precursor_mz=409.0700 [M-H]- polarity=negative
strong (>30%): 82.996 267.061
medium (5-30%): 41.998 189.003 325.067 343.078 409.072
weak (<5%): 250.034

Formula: C18H19FN2O4S2
Fragments: 267.061 C12H12FN2O2S-; 189.003 C7H6FO3S-; 82.996 C4H3S-
Rdbe: 10
Smiles: O=S(=O)(c1cc(F)ccc1OC)N1CC2CC1CC2NC(=O)c1cccs1
Instrument: Orbitrap ID-X
Collision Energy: 30% (normalized)
